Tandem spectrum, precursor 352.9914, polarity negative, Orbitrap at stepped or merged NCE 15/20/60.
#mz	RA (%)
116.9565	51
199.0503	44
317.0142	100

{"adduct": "[M+Cl]-", "candidate_formulas": "C8H14Cl2FN4O2P (+1.4 ppm), C15H11ClN2O2S (-3.1 ppm), C14H8FN2O4P (+4.5 ppm), C10H8F2N4O4S (-4.5 ppm); 44 CHNOPSFCl formulas within 5 ppm", "formula": "C15H11ClN2O2S", "groups": "amide; pyridine; furan; thiophene; aryl chloride", "smiles": "O=C(NCc1ccnc(-c2ccco2)c1)c1ccc(Cl)s1"}
